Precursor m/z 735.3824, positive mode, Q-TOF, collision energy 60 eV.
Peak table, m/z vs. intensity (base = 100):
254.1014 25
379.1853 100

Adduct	[2M+Na]+
Neutral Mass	356.1961
Formula	C18H24N6O2
Fragments	379.1853 C18H24N6NaO2+; 254.1014 C11H13N5NaO+
Rdbe	10
Smiles	O=C(NC1CCCCC1)N1CCN(C(=O)c2cnn3cccnc23)CC1
